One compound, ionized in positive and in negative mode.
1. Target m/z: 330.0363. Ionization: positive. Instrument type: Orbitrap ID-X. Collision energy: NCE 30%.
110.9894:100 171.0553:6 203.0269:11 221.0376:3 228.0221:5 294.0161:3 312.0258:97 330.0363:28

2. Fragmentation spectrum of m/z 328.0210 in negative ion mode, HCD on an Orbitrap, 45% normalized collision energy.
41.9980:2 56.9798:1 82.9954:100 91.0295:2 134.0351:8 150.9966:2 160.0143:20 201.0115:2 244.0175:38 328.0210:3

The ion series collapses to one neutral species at 329.0290 from 330.0363 as [M+H]+, 329.0283 from 328.0210 as [M-H]-.
Q: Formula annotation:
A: C15H11N3O2S2
Q: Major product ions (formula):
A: from the [M-H]- precursor, 244.0175 C11H6N3O2S-; 82.9954 C4H3S-
Q: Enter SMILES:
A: O=C(Nc1cccc(NC(=O)c2cccs2)n1)c1cccs1
